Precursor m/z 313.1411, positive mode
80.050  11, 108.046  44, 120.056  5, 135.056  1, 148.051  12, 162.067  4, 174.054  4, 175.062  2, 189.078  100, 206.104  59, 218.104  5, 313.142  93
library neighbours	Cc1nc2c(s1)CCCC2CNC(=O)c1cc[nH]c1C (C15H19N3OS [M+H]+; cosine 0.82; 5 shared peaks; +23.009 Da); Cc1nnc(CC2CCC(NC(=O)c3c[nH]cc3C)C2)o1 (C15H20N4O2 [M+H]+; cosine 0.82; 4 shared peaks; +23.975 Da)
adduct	[M+H]+
formula	C15H16N6O2
fragments	206.104 C9H12N5O+; 189.078 C9H9N4O+; 120.056 C6H6N3+; 108.046 C6H6NO+; 80.050 C5H6N+
smiles	Cn1cc(-c2nn(C)cc2C(=O)NCc2ccc(O)nc2)cn1
instrument	Bruker timsTOF Pro 2
collision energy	stepped 20/40/60 eV
ccs	167.0
